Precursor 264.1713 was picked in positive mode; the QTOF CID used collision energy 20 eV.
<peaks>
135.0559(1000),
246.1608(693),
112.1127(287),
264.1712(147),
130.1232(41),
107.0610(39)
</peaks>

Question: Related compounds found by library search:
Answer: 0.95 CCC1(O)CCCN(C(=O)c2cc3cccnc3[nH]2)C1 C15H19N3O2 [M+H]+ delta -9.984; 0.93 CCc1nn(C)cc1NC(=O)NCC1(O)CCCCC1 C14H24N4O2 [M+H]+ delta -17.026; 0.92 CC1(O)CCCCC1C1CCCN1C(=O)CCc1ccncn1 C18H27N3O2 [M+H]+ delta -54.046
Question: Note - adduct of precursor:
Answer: [M+H]+
Question: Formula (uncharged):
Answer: C14H21N3O2
Question: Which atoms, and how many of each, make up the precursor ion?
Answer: C14H22N3O2+
Question: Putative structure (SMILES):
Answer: O=C(CCc1cnccn1)N1CCCCCC1CO
